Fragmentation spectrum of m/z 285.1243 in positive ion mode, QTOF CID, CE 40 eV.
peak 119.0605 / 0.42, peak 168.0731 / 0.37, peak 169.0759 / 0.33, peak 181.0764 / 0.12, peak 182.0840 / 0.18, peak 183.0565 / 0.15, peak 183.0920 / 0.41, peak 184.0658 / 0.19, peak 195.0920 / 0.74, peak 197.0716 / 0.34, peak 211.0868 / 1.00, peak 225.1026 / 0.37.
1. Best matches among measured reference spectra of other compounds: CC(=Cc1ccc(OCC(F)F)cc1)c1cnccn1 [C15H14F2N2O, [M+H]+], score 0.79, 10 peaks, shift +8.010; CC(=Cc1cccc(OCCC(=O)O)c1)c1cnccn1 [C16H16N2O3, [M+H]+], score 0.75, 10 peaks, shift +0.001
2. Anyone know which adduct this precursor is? [M+H]+
3. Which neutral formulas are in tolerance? C8H18ClFN6O2 (+2.3 ppm), C16H16N2O3 (+3.3 ppm), C16H16F4 (-6.3 ppm); 31 CHNOPSFCl formulas within 10 ppm
4. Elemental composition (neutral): C16H16N2O3
5. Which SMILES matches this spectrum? n1ccncc1C(C)=Cc1ccc(OCCC(=O)O)cc1
